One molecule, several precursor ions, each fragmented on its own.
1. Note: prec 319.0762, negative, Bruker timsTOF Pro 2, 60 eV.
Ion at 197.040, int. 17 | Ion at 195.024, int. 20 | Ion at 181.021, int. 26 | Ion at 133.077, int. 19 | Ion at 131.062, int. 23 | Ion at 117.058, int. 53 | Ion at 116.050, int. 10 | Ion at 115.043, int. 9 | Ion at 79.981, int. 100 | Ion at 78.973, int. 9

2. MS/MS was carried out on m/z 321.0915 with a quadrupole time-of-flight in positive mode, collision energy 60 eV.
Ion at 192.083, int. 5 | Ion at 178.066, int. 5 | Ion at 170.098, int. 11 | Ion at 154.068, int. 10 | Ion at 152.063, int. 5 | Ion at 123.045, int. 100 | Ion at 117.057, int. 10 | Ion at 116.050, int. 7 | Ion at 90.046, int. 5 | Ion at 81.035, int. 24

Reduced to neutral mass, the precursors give 320.0835 from 319.0762 as [M-H]-; 320.0842 from 321.0915 as [M+H]+.
What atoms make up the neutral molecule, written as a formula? C15H16N2O4S. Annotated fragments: from the [M-H]- precursor, 197.040 C8H9N2O2S-, 195.024 C8H7N2O2S-, 181.021 C8H7NO2S-, 117.058 C8H7N-, 79.981 H2NO2S-. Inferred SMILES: Cc1cc(C(=O)N2CCc3ccc(S(N)(=O)=O)cc32)c(C)o1.
